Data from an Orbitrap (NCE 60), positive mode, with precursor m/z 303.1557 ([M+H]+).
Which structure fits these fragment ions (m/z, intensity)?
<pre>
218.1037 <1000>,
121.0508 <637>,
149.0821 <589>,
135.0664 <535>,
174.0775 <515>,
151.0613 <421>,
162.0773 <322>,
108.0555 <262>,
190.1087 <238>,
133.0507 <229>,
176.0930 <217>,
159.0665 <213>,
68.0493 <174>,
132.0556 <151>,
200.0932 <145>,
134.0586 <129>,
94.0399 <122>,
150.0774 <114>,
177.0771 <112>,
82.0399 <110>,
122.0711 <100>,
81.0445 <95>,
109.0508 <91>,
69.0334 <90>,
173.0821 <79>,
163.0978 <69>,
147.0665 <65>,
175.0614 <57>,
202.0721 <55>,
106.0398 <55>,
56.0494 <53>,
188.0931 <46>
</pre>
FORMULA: C14H18N6O2
SMILES: Cc1nnc2c(N3CCOC(C(=O)NC4CC4)C3)nccn12
